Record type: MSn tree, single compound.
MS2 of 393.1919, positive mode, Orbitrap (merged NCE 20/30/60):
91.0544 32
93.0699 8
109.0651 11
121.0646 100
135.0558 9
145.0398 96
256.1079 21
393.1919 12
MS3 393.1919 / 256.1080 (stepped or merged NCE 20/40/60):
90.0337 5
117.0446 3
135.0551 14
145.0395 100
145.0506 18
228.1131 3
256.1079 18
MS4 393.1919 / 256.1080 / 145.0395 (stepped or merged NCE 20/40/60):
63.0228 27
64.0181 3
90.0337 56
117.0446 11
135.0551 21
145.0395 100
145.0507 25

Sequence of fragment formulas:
C22H25N4O3+, minus C8H11NO gives C14H14N3O2+, minus C6H9NO gives C8H5N2O+
Q: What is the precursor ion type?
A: [M+H]+
Q: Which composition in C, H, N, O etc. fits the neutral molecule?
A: C22H24N4O3
Q: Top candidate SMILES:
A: COc1ccccc1CNC(=O)C1CCCN(C(=O)c2ccc3[nH]ncc3c2)C1
